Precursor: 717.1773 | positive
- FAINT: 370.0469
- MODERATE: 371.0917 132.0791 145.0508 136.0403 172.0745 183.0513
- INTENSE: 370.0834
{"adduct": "[2M+Na]+", "formula": "C16H17N3O4S", "fragments": "370.0834 C16H17N3NaO4S+, 136.0403 C7H6NO2+", "smiles": "COc1ncccc1C(=O)N1CC(S(=O)(=O)Nc2ccccc2)C1", "instrument": "Bruker timsTOF Pro 2", "collision_energy": "60 eV", "ccs": "249.7"}
